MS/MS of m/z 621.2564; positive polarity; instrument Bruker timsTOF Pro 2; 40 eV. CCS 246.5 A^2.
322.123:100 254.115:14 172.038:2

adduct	[2M+Na]+
formula	C15H19F2NO3
fragments	254.115 C14H17NNaO2+
smiles	COc1ccc(C(=O)NCC2(C)CCC2)c(OC(F)F)c1
